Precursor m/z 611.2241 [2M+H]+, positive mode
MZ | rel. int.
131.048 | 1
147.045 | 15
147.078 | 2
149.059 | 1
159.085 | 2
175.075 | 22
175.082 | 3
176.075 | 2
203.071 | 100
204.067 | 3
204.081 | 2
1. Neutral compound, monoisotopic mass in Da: 305.1086
2. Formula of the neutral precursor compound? C16H19NO3S
3. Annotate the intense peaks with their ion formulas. 203.071 C12H11O3+; 175.075 C11H11O2+; 147.045 C9H7O2+
4. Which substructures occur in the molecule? amide, thioether, benzene ring
5. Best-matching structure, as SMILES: CCOc1ccc2c(c1)C=C(C(=O)N1CCSCC1)CO2
6. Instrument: Bruker timsTOF Pro 2
7. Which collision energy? 60 eV
8. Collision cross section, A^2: 238.1
